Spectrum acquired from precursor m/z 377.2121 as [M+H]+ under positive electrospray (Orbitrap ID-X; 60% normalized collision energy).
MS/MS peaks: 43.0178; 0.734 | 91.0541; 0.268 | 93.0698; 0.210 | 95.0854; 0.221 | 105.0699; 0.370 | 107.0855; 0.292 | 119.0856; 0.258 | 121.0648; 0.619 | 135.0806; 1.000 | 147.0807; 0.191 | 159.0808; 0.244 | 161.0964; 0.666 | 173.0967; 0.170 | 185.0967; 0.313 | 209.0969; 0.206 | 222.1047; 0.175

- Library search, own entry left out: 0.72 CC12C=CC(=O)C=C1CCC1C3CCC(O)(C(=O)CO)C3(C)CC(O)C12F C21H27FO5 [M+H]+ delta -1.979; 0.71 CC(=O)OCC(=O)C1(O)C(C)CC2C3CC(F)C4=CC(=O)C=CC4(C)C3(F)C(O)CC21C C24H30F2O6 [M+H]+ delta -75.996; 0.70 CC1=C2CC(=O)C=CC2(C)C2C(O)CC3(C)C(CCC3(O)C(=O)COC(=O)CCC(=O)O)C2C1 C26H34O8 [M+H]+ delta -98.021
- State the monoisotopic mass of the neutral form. 376.2050
- Determine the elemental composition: C22H29FO4
- Give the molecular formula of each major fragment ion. 161.0964 C11H13O+, 135.0806 C9H11O+, 121.0648 C8H9O+, 105.0699 C8H9+, 43.0178 C2H3O+
- Any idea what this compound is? fluorometholone
- Give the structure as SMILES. C12=CC(=O)C=CC1(C)C1(F)C(O)CC3(C)C(CCC3(O)C(C)=O)C1CC2C
